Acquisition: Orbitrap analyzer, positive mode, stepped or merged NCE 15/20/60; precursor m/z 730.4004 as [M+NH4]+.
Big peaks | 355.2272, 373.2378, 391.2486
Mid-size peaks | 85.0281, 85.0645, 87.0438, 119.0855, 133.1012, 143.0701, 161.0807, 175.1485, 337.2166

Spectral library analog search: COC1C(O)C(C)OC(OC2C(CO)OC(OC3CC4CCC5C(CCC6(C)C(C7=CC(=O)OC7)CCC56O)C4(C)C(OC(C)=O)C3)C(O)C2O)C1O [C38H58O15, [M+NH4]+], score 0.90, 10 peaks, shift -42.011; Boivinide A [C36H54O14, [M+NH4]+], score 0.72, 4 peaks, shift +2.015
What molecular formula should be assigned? C36H56O14
Anyone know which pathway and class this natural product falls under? Terpenoids > Steroids
Substructures: lactone, alcohol, methoxy, glycoside, steroid-type tetracycle
Exam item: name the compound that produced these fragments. Acobioside a
Structure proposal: C12(O)CCC(C3=CC(=O)OC3)C1(C)CCC1C2CCC2CC(OC3OC(C)C(OC4OC(CO)C(O)C(O)C4O)C(OC)C3O)CC(O)C21C
Biological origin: Acokanthera oblongifolia
